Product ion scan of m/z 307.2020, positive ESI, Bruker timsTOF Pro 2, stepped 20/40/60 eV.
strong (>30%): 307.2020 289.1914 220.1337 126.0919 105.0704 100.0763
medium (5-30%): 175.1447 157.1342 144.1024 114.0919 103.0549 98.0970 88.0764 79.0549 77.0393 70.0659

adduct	[M+H]+
formula	C17H26N2O3
smiles	Cc1cccc(CC(=O)N(C)CC(O)CN2CCOCC2)c1
